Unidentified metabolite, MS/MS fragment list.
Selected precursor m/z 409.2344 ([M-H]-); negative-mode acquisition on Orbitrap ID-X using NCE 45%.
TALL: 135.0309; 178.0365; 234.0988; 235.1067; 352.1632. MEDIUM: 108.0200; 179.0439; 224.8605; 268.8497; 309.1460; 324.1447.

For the [M-H]- case the neutral comes to 409.2344 + 1.0073 = 410.2417 Da.
Mass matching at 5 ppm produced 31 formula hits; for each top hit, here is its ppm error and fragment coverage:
C19H34ClF3N4 -1.8 ppm, 84%
C22H38N2OS2 -2.1 ppm, 64%
C22H30N6O2 -3.3 ppm, 93%
C14H32ClFN10O -4.0 ppm, 65%
C21H37ClF2O3 +4.3 ppm, 62%
Taking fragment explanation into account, C22H30N6O2 ranks highest (-3.3 ppm; RDBE 11).
The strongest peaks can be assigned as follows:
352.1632 C18H20N6O2-, loss of C4H9
324.1447 C17H18N5O2-, loss of C5H11N
309.1460 C16H17N6O-, loss of C6H12O
235.1067 C10H13N5O2-, loss of C12H16N
234.0988 C10H12N5O2-, loss of C12H17N
179.0439 C6H5N5O2-, loss of C16H24N
178.0365 C6H4N5O2-, loss of C16H25N
135.0309 C5H3N4O-, loss of C17H26N2O
108.0200 C4H2N3O-, loss of C18H27N3O
Pieces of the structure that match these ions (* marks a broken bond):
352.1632 *Oc1nc(N)c2c(n1)N(Cc1cccc(CN3CCCC3)c1)CC(=O)N2
324.1447 *c1cccc(CN2CC(=O)Nc3c(N)nc(OCCCC)nc32)c1
235.1067 *N1CC(=O)Nc2c(N)nc(OCCCC)nc21
234.0988 *N1CC(=O)Nc2c(N)nc(OCCCC)nc21
The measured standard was Vesatolimod (C22H30N6O2), SMILES CCCCOc1nc(N)c2c(n1)N(Cc1cccc(CN3CCCC3)c1)CC(=O)N2.
